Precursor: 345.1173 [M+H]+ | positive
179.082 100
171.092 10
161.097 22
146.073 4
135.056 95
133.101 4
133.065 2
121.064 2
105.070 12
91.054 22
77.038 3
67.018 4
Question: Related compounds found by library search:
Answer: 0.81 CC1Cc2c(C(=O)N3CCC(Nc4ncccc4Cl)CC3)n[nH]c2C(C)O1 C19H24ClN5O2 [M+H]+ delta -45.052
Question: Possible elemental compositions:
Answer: C14H15F3N4O3 (+1.2 ppm), C10H25N4O3PS2 (-1.6 ppm), C18H18FN2O2P (+3.0 ppm), C16H16N4O5 (-5.9 ppm), C14H18ClF5N2 (+6.3 ppm); 82 CHNOPSFCl formulas within 10 ppm
Question: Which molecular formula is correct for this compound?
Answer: C14H15F3N4O3
Question: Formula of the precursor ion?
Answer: C14H16F3N4O3+
Question: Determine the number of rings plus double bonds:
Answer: 8
Question: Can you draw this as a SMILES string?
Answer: CC1Cc2c(C(=O)NCc3cc(C(F)(F)F)no3)n[nH]c2C(C)O1
Question: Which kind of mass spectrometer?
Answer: Bruker timsTOF Pro 2
Question: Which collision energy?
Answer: 40 eV
Question: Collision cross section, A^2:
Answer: 180.6
